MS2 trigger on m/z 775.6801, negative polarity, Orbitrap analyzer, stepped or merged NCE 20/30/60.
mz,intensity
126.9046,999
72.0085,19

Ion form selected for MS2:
[M-H]-
Best-fit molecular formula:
C15H11I4NO4
The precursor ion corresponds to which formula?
C15H10I4NO4-
Which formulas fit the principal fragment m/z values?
126.9046 I-
Which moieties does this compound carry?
carboxylic acid; phenol; primary amine; benzene ring
Write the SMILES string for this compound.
NC(Cc1cc(I)c(Oc2cc(I)c(O)c(I)c2)c(I)c1)C(=O)O
What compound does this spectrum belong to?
L-thyroxine
